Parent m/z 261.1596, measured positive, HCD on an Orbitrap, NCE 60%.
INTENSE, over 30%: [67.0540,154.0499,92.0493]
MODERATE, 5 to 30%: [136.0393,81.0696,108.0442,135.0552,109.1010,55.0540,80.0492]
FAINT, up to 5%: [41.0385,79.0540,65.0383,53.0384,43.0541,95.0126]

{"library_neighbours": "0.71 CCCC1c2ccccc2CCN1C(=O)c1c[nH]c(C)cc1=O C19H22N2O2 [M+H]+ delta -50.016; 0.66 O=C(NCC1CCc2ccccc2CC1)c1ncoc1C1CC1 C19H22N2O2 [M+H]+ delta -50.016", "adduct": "[M+H]+", "neutral_mass": "260.1525", "candidate_formulas": "C15H20N2O2 (-0.6 ppm), C10H21ClN6 (+2.7 ppm), C8H20N8S (-3.2 ppm), C10H20F4N2O (+4.4 ppm), C12H21FN2O3 (-5.0 ppm)", "formula": "C15H20N2O2", "fragments": "136.0393 C7H6NO2+; 92.0493 C6H6N+; 67.0540 C5H7+", "groups": "amide, pyridine", "smiles": "Cn1ccc(=O)c(C(=O)NC2CCCC3(CC3)C2)c1"}
